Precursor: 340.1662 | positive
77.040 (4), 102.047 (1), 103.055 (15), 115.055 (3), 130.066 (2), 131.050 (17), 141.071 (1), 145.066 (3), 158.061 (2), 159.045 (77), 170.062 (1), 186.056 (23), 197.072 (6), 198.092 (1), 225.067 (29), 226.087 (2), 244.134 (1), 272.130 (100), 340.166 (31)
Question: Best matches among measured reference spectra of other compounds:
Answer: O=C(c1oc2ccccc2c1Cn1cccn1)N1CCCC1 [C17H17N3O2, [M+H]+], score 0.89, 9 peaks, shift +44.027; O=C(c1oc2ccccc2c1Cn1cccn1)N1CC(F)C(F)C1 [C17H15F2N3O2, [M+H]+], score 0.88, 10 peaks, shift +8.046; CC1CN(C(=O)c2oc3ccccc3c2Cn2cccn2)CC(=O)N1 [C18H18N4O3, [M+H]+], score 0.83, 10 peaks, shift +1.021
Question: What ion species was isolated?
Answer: [M+H]+
Question: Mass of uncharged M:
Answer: 339.1583
Question: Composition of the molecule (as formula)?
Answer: C19H21N3O3
Question: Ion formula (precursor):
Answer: C19H22N3O3+
Question: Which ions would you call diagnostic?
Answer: 77.040 = phenyl
Question: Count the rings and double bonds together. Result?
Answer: 11
Question: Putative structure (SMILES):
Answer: CCOC1(C)CN(C(=O)c2oc3ccccc3c2Cn2cccn2)C1
Question: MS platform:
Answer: Bruker timsTOF Pro 2
Question: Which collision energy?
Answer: stepped 20/40/60 eV
Question: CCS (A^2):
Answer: 183.5
